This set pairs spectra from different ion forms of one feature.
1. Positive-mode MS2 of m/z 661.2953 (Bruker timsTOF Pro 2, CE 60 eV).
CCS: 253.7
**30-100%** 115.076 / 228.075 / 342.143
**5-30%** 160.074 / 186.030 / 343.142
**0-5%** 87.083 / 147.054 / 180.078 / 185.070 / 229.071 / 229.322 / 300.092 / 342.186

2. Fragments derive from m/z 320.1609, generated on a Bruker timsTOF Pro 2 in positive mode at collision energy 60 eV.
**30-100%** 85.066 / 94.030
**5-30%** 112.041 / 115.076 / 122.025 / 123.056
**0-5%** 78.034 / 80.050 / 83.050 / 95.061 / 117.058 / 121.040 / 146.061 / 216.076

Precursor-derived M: 319.1530 from 661.2953 as [2M+Na]+; 319.1536 from 320.1609 as [M+H]+.
1. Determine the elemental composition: C16H21N3O4
2. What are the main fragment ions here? from the [2M+Na]+ precursor, 342.143 C16H21N3NaO4+, 228.075 C10H11N3NaO2+, 186.030 C9H4N3O2+, 160.074 C8H11NNaO+, 115.076 C6H11O2+
3. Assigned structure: C1COCCC1(OC)c1noc(-c2ncccc2OC(C)C)n1
4. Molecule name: 2-[3-(4-methoxyoxan-4-yl)-1,2,4-oxadiazol-5-yl]-3-(propan-2-yloxy)pyridine
